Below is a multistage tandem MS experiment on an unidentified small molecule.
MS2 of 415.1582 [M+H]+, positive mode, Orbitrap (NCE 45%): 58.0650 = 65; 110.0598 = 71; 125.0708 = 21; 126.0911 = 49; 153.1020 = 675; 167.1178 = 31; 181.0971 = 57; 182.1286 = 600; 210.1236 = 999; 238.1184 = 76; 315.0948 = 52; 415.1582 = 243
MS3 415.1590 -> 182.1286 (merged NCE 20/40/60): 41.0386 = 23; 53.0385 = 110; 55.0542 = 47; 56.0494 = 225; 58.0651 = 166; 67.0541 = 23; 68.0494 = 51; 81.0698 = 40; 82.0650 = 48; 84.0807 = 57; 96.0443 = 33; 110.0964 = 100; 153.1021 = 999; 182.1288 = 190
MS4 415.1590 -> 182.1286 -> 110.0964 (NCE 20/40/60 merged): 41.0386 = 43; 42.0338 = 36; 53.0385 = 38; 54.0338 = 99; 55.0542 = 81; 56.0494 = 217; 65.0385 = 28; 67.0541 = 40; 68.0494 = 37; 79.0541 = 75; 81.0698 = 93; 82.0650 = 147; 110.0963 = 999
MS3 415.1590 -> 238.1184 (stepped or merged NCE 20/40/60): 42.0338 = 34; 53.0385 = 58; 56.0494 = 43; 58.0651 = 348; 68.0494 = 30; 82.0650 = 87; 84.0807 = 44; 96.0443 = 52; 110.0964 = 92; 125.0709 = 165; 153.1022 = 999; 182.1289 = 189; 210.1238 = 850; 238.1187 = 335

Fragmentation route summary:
C18H22F3N4O4+ -(C9H6F3NO3)-> C9H16N3O+ -(C2H4N2O)-> C7H12N+
C18H22F3N4O4+ -(C7H6F3NO)-> C11H16N3O3+
FORMULA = C18H21F3N4O4
SMILES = C(F)(F)(F)Oc1ccc(NC(=O)CN2C(=O)NC3(CCN(CC)CC3)C2=O)cc1
